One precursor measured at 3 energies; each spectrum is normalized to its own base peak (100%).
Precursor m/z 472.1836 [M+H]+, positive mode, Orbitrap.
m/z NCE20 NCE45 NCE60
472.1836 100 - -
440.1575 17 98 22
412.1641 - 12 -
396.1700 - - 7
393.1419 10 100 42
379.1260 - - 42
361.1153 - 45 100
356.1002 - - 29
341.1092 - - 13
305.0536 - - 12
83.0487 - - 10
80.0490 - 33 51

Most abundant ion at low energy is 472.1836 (C25H25F3N3O3+); at high energy it is 361.1153 (C19H16F3N2O2+).
1. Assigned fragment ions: 440.1575 C24H21F3N3O2+; 412.1641 C23H21F3N3O+; 393.1419 C20H20F3N2O3+; 379.1260 C19H18F3N2O3+; 361.1153 C19H16F3N2O2+; 356.1002 C19H13F3N3O+; 341.1092 C19H15F2N2O2+; 305.0536 C15H8F3N2O2+
2. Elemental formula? C25H24F3N3O3
3. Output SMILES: COC(=O)C1=C(N)N(c2cccc(C(F)(F)F)c2)C2=C(C(=O)CC(C)(C)C2)C1c1cccnc1
